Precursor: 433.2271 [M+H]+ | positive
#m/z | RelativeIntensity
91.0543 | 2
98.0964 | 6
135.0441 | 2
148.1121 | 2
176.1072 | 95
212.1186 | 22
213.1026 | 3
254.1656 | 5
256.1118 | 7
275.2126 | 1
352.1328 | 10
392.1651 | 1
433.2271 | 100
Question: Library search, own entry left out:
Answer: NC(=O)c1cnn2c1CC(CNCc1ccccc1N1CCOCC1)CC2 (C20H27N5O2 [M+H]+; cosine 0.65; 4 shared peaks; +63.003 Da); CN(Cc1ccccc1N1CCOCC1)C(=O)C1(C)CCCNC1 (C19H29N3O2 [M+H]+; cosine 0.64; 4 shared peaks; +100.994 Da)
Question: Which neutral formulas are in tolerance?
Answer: C20H26F2N8O (+0.1 ppm), C22H32N4O3S (+0.7 ppm), C20H34F5O2P (-4.2 ppm), C24H33ClN2O3 (+4.3 ppm), C23H33N2O4P (+4.7 ppm); 64 CHNOPSFCl formulas within 5 ppm
Question: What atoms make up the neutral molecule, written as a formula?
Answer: C22H32N4O3S
Question: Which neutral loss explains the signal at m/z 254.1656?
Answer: C6H13NO3S
Question: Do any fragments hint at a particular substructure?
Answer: 91.0543 = benzyl/tropylium
Question: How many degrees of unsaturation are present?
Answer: 9
Question: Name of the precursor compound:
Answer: 4-({3,5-DIMETHYL-4-[(4-METHYLPIPERIDIN-1-YL)SULFONYL]-1H-PYRAZOL-1-YL}METHYL)-N-(PROPAN-2-YL)BENZAMIDE
Question: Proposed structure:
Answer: Cc1nn(Cc2ccc(C(=O)NC(C)C)cc2)c(C)c1S(=O)(=O)N1CCC(C)CC1
Question: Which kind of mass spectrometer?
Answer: Orbitrap ID-X
Question: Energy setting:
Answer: NCE 20
